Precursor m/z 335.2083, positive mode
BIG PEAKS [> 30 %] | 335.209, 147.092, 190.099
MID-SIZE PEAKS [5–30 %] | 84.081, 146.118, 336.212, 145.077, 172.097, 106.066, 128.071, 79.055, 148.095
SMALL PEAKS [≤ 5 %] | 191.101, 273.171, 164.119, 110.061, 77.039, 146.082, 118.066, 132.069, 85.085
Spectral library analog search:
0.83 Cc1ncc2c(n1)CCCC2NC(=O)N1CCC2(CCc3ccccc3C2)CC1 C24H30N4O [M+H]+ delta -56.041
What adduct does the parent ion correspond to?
[M+H]+
What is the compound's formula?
C17H26N4O3
Notes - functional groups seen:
alcohol; urea; piperidine; pyrimidine
Which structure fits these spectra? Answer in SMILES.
Cc1ncc2c(n1)CCC(NC(=O)N1CCCC(OCCO)C1)C2
MS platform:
Bruker timsTOF Pro 2
CE:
20/40/60 eV combined
CCS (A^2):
170.8
